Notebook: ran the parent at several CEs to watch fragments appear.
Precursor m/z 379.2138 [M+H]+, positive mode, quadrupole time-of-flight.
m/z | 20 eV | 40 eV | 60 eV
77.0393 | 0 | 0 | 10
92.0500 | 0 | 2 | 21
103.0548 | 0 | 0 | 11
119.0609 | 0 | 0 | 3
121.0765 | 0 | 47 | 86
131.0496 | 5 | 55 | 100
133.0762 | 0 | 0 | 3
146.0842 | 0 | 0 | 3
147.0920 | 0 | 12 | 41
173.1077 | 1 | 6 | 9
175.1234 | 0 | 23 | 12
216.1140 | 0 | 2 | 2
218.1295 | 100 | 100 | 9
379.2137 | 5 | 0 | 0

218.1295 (C12H16N3O+) dominates at low energy and 131.0496 (C9H7O+) at high energy.
fragments: 218.1295 C12H16N3O+; 175.1234 C11H15N2+; 147.0920 C9H11N2+; 131.0496 C9H7O+; 121.0765 C7H9N2+; 103.0548 C8H7+; 92.0500 C6H6N+
formula: C22H26N4O2
smiles: C1CN(c2ccc(C)cn2)CCC1NC(=O)N(C)Cc1cc2ccccc2o1
